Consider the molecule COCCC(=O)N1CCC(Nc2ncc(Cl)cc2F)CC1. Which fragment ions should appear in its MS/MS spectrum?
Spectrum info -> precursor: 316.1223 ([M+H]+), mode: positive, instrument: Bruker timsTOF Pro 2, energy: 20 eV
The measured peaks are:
Product m/z | 316.123 | 298.112 | 284.096 | 266.086 | 230.086 | 213.059 | 170.118 | 159.013 | 138.092 | 116.072 | 84.081
Abund | 100 | 4 | 35 | 4 | 30 | 6 | 42 | 3 | 19 | 5 | 63
ion | C14H20ClFN3O2+ | C14H18ClFN3O+ | C13H16ClFN3O+ | C13H14ClFN3+ | C10H14ClFN3+ | C10H11ClFN2+ | C9H16NO2+ | C6H5ClFN2+ | - | C5H10NO2+ | C5H10N+
